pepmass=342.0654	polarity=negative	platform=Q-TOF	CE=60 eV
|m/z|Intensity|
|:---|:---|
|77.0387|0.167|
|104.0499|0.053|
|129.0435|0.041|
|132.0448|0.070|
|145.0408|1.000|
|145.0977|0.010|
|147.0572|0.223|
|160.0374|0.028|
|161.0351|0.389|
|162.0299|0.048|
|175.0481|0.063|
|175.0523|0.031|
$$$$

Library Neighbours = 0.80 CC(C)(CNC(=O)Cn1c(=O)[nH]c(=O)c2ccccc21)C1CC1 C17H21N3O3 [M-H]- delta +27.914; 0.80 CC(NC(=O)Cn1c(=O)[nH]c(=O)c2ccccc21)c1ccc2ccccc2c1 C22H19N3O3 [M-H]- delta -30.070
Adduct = [M-H]-
Formula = C17H14ClN3O3
Fragments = 161.0351 C8H5N2O2-, 147.0572 C8H7N2O-, 145.0408 C8H5N2O-, 132.0448 C8H6NO-, 77.0387 C6H5-
Smiles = O=C(Cn1c(=O)[nH]c(=O)c2ccccc21)NCc1ccccc1Cl
